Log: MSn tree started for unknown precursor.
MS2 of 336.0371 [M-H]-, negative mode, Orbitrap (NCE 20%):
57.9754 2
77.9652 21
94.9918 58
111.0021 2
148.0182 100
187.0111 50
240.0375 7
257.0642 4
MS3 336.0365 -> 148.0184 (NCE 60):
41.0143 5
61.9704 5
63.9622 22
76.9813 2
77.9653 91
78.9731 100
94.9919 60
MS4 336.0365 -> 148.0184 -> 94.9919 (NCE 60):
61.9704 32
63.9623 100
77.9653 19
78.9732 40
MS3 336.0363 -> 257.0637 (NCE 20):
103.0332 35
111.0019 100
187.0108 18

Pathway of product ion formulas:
C8H14N7O2S3- -(C5H8N4S2)-> C3H6N3O2S- -(C3H3N)-> H3N2O2S-
C8H14N7O2S3- -(HNO2S)-> C8H13N6S2-
formula	C8H15N7O2S3
smiles	s1cc(CSCCC(N)=NS(N)(=O)=O)nc1N=C(N)N
name	famotidine
